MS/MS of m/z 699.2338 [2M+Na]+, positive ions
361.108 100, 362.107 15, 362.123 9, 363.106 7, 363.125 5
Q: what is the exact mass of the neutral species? 338.1213. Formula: C15H19FN4O2S. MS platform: Bruker timsTOF Pro 2. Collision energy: 40 eV. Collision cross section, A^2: 256.0.
